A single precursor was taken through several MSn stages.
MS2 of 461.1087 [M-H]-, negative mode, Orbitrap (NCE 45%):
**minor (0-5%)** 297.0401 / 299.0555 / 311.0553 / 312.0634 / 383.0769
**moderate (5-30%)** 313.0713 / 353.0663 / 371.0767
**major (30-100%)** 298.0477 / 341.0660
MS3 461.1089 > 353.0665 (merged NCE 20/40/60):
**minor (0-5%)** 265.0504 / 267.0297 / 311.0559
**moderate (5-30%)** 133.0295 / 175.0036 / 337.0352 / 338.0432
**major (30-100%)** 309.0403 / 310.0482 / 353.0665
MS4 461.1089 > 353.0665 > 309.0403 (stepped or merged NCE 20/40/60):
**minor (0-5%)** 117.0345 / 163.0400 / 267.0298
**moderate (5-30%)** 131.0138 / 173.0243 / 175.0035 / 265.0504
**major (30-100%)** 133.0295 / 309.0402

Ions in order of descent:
C22H21O11- -(C3H8O4)-> C19H13O7- -(C2H4O)-> C17H9O6-
Formula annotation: C22H22O11
Name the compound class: Phenylpropanoids and polyketides / Flavonoids
Propose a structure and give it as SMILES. COc1cc(-c2cc(=O)c3c(O)c(C4OC(CO)C(O)C(O)C4O)c(O)cc3o2)ccc1O
Structure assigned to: Isoscoparin
Taxonomic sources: Isatis tinctoria, Gentiana sino-ornata, Gentiana orbicularis and others
